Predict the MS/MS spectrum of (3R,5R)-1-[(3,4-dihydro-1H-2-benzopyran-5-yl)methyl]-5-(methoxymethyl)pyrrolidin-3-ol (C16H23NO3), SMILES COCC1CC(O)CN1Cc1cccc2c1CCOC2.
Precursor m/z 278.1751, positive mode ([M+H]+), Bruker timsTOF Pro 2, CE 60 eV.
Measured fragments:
91.0550:66[C7H7+] 115.0552:100[C9H7+] 117.0709:47[C9H9+]
